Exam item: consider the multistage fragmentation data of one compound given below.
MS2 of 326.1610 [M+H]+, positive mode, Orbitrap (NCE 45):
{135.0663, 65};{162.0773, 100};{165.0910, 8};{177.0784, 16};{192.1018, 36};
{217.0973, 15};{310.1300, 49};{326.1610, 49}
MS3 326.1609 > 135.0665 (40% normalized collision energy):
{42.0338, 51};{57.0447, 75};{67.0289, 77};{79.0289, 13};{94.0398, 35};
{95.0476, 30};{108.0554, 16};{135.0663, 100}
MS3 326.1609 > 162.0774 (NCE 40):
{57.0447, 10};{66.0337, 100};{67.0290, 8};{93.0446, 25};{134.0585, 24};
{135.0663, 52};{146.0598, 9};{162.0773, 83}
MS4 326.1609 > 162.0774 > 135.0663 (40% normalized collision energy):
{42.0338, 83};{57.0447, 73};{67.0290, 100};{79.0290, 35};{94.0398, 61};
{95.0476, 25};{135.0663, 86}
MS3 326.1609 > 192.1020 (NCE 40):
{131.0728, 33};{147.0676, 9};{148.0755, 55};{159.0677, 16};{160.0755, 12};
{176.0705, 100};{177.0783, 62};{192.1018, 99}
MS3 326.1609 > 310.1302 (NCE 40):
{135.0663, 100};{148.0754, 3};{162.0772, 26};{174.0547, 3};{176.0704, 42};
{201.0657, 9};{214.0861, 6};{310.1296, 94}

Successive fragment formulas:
C17H20N5O2+ -(C11H13NO2)-> C6H7N4+
C17H20N5O2+ -(C10H12O2)-> C7H8N5+ -(CHN)-> C6H7N4+
C17H20N5O2+ -(C6H6N4)-> C11H14NO2+
C17H20N5O2+ -(CH4)-> C16H16N5O2+
1. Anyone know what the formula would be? C17H19N5O2
2. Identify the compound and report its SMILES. COc1cc2c(cc1OC)CN(c1ccc3nnc(C)n3n1)CC2
